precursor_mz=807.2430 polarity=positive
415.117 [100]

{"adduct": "[2M+Na]+", "formula": "C16H20N6O4S", "instrument": "Bruker timsTOF Pro 2", "collision_energy": "40 eV", "ccs": "270.6"}
